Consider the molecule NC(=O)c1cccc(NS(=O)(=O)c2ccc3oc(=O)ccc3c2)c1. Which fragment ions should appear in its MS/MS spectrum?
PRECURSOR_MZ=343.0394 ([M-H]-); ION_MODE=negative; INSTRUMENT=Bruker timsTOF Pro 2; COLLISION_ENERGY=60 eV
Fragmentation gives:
92.051, 23;
116.026, 4;
117.035, 14;
117.046, 7;
133.029, 2;
134.049, 8;
135.056, 100;
145.029, 29;
159.033, 4;
160.042, 3;
161.022, 3;
234.056, 3
